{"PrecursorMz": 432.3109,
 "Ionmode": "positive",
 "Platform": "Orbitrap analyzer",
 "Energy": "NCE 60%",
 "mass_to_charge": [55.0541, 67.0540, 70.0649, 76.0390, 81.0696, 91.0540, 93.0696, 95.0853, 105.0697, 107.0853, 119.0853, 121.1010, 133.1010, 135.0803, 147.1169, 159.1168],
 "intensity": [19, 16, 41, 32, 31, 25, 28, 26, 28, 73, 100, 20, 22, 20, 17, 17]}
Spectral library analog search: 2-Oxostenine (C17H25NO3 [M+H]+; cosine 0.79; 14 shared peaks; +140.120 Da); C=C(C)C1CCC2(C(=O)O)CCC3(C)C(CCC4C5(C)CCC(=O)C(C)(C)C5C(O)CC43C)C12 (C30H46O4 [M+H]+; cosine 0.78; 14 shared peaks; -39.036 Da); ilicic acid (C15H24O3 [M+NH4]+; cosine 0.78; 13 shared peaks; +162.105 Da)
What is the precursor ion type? [M+H-H2O]+
Anyone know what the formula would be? C26H43NO5
Fragment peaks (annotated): 119.0853 C9H11+; 107.0853 C8H11+; 105.0697 C8H9+; 95.0853 C7H11+; 93.0696 C7H9+; 81.0696 C6H9+; 76.0390 C2H6NO2+; 70.0649 C4H8N+
NP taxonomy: Terpenoids / Steroids / Cholane steroids
Putative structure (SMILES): CC(CCC(=O)NCC(=O)O)C1CCC2C3C(O)CC4CC(O)CCC4(C)C3CCC12C
What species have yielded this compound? Homo sapiens
